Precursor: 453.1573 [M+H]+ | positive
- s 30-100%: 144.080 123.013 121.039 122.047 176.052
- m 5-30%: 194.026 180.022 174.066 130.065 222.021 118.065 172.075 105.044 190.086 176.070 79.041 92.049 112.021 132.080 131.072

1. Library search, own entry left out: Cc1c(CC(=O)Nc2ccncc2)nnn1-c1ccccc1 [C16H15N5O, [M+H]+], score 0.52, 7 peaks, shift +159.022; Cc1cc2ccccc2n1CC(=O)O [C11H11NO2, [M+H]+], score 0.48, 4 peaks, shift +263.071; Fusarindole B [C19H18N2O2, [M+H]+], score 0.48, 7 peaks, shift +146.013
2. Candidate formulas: C15H29Cl2F3N6S (-0.7 ppm), C20H34Cl2N2OS2 (+2.3 ppm), C16H33ClO10S (+3.8 ppm), C23H24N4O4S (-4.0 ppm); 137 CHNOPSFCl formulas within 5 ppm
3. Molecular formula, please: C23H24N4O4S
4. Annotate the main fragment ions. 180.022 C7H6N3OS+, 176.052 C10H10NS+, 144.080 C10H10N+, 130.065 C9H8N+, 118.065 C8H8N+
5. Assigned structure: n1nc(-c2ccncc2)oc1SC1CCc2ccccc2N(CC(=O)OC(C)(C)C)C1=O
6. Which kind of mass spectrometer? Orbitrap ID-X
7. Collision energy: 60% (normalized)
